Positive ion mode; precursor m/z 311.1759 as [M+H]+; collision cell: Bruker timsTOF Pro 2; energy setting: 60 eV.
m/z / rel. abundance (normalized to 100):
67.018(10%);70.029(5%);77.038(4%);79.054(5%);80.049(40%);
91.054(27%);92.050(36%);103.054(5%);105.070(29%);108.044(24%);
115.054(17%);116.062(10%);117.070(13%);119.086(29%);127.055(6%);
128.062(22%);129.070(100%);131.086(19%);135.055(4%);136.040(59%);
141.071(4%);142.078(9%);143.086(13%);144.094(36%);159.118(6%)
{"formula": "C19H22N2O2", "smiles": "c1(C(=O)N2CCCC2c2cc(C)ccc2C)c[nH]c(C)cc1=O"}
